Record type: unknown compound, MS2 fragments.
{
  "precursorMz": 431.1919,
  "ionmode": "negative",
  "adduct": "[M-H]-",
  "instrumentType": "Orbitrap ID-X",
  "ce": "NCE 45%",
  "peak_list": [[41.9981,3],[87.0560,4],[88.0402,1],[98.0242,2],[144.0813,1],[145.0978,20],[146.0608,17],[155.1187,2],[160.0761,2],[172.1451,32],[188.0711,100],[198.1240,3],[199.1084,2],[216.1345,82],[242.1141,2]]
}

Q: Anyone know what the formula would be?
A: C21H28N4O6
Q: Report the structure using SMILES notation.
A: Cc1c(CC(=O)NCCCCC(NC(=O)C(C)N)C(=O)O)c(=O)oc2cc(N)ccc12
Q: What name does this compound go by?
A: D-Ala-Lys-AMCA
